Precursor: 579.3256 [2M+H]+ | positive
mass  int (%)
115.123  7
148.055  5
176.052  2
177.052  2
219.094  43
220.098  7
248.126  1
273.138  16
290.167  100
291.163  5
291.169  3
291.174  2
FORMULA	C16H20FN3O
FRAGMENTS	148.055 C9H7FN+, 115.123 C6H15N2+
SMILES	CC1(C)CNCCN1C(=O)Cc1c[nH]c2cc(F)ccc12
INSTRUMENT	Bruker timsTOF Pro 2
COLLISION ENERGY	40 eV
CCS	231.0
